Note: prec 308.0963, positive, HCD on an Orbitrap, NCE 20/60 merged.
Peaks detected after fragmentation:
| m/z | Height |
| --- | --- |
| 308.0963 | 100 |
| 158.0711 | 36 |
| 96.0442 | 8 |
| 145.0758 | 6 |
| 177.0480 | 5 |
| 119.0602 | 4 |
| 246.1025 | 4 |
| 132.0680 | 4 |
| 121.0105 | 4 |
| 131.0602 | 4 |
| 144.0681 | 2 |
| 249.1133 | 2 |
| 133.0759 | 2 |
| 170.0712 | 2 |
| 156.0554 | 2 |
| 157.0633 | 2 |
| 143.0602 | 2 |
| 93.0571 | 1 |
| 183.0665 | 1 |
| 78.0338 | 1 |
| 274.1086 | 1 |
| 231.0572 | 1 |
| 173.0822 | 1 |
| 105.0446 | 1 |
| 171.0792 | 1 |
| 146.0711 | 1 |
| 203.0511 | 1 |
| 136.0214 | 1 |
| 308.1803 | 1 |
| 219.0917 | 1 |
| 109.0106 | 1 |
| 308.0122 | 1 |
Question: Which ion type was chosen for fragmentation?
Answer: [M+H]+
Question: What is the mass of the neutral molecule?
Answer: 307.0892
Question: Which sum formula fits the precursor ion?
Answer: C16H14N5S+
Question: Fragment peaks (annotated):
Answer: 132.0680 C8H8N2+, 131.0602 C8H7N2+, 119.0602 C7H7N2+
Question: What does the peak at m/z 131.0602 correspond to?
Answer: C8H7N2+
Question: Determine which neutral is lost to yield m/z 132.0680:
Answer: C8H6N3S
Question: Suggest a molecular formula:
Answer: C16H13N5S
Question: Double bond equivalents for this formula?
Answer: 13
Question: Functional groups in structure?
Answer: benzene ring, pyridine, imidazole
Question: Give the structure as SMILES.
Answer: Cc1nc2ccccn2c1-c1n[nH]c(=S)n1-c1ccccc1
